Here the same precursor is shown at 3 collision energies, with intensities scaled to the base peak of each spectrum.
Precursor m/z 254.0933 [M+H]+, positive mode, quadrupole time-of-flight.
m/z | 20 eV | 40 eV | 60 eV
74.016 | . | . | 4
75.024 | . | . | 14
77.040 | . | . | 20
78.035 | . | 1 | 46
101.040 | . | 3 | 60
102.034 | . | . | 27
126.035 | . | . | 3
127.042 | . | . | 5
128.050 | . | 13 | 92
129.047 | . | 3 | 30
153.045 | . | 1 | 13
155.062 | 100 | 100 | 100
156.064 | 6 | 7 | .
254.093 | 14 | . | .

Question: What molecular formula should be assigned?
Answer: C14H11N3O2
Question: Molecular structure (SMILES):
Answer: N#Cc1c(CN2C(=O)CCC2=O)cn2ccccc12
Question: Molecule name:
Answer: 2-[(2,5-dioxopyrrolidin-1-yl)methyl]indolizine-1-carbonitrile
